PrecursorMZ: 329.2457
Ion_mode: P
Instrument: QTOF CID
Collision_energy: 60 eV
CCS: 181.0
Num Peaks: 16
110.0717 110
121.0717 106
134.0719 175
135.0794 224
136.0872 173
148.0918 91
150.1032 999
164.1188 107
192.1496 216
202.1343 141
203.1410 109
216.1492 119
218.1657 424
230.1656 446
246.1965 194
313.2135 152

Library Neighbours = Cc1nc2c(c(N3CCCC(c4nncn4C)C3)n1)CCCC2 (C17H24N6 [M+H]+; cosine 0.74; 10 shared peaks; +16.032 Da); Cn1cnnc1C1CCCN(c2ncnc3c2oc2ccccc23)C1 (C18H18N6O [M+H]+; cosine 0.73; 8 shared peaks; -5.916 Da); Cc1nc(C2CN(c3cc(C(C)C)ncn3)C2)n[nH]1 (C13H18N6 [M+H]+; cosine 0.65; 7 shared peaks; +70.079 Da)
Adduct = [M+H]+
Formula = C18H28N6
Fragments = 246.1965 C15H24N3+, 230.1656 C14H20N3+, 218.1657 C13H20N3+, 192.1496 C11H18N3+, 150.1032 C8H12N3+, 136.0872 C7H10N3+, 135.0794 C7H9N3+, 134.0719 C7H8N3+
Rdbe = 8
Groups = piperidine, pyrimidine
Smiles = C(C)(C)c1nc(C(C)C)cc(N2CCCC(c3nncn3C)C2)n1
